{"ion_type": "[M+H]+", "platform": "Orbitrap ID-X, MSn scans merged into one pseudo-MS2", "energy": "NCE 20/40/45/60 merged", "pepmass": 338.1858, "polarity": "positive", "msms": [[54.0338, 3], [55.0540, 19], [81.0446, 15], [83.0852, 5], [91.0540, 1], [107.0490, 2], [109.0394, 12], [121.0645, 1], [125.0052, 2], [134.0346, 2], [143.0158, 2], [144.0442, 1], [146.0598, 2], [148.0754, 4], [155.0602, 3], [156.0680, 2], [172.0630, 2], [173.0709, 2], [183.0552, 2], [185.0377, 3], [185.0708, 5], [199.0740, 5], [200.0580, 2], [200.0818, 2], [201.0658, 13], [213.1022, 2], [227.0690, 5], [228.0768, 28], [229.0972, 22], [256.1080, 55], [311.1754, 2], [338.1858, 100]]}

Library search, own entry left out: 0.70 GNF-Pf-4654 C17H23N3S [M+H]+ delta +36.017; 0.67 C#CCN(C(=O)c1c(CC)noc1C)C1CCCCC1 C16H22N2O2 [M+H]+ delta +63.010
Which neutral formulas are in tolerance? C12H24F5N3O2 (-1.0 ppm), C20H23N3O2 (-1.5 ppm), C11H25FN7O2P (-1.8 ppm), C12H25ClFN7O (-2.3 ppm); 15 CHNOPSFCl formulas within 5 ppm
Deduce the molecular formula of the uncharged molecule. C20H23N3O2
SMILES: C1(Cn2ccn3nc(-c4ccc(OCC)cc4)cc3c2=O)CCCC1
